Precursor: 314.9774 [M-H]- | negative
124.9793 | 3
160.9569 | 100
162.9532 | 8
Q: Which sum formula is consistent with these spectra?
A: C12H10Cl2N2O2S
Q: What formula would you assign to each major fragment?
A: 160.9569 C6H3Cl2O-
Q: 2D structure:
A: CC(=O)Nc1nc(COc2cccc(Cl)c2Cl)cs1
Q: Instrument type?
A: Bruker timsTOF Pro 2
Q: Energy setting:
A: 40 eV
Q: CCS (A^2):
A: 170.1
